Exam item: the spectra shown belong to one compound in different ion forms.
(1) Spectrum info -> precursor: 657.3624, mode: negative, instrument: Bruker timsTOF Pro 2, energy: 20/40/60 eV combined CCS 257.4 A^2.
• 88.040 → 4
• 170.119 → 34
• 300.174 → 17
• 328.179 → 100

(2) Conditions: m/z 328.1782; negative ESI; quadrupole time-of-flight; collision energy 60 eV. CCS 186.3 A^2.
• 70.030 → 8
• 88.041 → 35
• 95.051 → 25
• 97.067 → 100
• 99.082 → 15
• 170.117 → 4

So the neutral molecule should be 329.1848 from 657.3624 as [2M-H]-; 329.1855 from 328.1782 as [M-H]-.
{"formula": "C17H23N5O2", "fragments": "from the [2M-H]- precursor, 328.179 C17H22N5O2-, 170.119 C9H16NO2-, 88.040 C3H6NO2-", "smiles": "CC(OC1CCCCC1)C(=O)NCc1ccc(-c2nnn[nH]2)cc1", "name": "2-(cyclohexyloxy)-N-{[4-(1H-1,2,3,4-tetrazol-5-yl)phenyl]methyl}propanamide"}
